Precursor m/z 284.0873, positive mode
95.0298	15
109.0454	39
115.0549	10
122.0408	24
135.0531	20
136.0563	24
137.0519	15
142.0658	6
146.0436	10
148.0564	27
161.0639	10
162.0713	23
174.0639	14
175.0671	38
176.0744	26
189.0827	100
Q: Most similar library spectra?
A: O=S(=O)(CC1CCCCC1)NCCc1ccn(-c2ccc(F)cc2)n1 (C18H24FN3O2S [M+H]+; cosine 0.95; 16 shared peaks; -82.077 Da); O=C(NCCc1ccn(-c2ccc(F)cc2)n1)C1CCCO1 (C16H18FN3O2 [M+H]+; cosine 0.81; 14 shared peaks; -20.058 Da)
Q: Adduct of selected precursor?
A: [M+H]+
Q: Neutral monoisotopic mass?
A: 283.0791
Q: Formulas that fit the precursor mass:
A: C12H14FN3O2S (+3.3 ppm), C11H16ClF2NO3 (+4.8 ppm), C9H18NO7P (-7.3 ppm); 33 CHNOPSFCl formulas within 10 ppm
Q: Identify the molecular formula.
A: C12H14FN3O2S
Q: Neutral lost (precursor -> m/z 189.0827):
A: CH5NO2S
Q: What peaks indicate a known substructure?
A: 109.0454 = fluorobenzyl
Q: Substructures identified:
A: sulfonamide, benzene ring, pyrazole, aryl fluoride
Q: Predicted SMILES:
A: CS(=O)(=O)NCCc1ccn(-c2ccc(F)cc2)n1
Q: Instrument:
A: Bruker timsTOF Pro 2
Q: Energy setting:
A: 40 eV
Q: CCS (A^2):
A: 159.2
